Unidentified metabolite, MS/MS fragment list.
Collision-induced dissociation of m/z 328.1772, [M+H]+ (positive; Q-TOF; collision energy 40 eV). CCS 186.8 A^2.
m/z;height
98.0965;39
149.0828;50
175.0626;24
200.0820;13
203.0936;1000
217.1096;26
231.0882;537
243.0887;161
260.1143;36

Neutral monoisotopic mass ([M+H]+): 328.1772 - 1.0073 = 327.1699 Da
Formula: C17H21N5O2, +1.2 ppm, RDBE 10 (one of 30 candidates at 10 ppm).
Main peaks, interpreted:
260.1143 C12H14N5O2+, loss of C5H8
243.0887 C12H11N4O2+, loss of C5H11N
231.0882 C11H11N4O2+, loss of C6H11N
203.0936 C10H11N4O+, loss of C7H11NO
149.0828 C7H9N4+, loss of C10H13NO2
98.0965 C6H12N+, loss of C11H10N4O2
It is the C17H21N5O2 compound drawn as Cc1n[nH]c2ncc(NC(=O)C3CC(=O)N(C4CCCC4)C3)cc12.
